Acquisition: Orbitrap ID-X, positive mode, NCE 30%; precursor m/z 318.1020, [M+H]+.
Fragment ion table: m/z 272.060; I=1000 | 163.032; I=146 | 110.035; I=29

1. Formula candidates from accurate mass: C14H15N5O2S (+0.2 ppm), C12H9F2N9 (-0.5 ppm), C11H16FN5O3S (-3.4 ppm); 28 CHNOPSFCl formulas within 5 ppm
2. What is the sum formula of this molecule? C14H15N5O2S
3. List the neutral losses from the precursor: C2H6O (ethanol) to 272.060
4. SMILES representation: CCOC(=O)c1cnn(-c2ncnc3sc(C)c(C)c23)c1N
